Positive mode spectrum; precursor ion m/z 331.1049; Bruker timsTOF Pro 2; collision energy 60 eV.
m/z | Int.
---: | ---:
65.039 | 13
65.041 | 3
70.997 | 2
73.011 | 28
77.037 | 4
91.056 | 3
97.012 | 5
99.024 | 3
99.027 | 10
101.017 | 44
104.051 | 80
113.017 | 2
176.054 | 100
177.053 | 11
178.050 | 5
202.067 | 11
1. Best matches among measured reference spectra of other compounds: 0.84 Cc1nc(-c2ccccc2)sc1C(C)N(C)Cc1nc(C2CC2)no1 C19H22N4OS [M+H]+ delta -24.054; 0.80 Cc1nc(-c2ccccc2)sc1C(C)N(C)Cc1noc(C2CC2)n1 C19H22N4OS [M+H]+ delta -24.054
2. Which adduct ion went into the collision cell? [M+H]+
3. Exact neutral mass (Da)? 330.0973
4. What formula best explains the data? C16H18N4S2
5. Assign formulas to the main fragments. 176.054 C10H10NS+, 101.017 C3H5N2S+, 77.037 C6H5+
6. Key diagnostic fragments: 77.037 = phenyl
7. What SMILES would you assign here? Cc1nnc(CNC(C)c2sc(-c3ccccc3)nc2C)s1
